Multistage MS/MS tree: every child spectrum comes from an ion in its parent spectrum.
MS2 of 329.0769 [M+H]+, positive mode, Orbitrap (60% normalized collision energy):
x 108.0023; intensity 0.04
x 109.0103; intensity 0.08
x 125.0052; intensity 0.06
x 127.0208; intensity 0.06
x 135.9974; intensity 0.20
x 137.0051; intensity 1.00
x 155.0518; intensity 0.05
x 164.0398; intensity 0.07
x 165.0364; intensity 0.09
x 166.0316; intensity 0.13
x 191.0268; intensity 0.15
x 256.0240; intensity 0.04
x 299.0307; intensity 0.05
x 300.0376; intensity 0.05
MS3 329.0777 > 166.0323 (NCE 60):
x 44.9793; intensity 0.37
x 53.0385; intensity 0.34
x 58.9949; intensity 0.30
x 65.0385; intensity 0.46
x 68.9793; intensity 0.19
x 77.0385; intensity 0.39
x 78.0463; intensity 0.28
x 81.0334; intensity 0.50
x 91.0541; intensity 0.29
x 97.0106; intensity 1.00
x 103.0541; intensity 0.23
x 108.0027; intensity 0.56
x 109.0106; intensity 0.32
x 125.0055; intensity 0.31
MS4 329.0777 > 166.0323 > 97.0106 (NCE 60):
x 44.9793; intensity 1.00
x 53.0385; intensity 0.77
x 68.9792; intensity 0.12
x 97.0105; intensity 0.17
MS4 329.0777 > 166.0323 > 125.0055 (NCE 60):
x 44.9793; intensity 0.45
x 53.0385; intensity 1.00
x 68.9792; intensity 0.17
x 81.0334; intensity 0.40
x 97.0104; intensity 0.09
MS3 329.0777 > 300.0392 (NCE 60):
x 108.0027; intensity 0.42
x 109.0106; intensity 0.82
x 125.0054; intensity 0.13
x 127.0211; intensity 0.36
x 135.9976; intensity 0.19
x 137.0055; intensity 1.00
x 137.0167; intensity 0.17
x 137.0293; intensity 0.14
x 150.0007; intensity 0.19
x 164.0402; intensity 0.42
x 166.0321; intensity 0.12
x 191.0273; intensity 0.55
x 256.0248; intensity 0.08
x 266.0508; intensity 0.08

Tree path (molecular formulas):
C17H17N2OS2+ -(C9H9NS)-> C8H8NOS+ -(C2H3N)-> C6H5OS+
C17H17N2OS2+ -(C2H5)-> C15H12N2OS2+
1. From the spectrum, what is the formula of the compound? C17H16N2OS2
2. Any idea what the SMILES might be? O=C(Nc1ccc2nc(C)sc2c1)c1cccc(SCC)c1
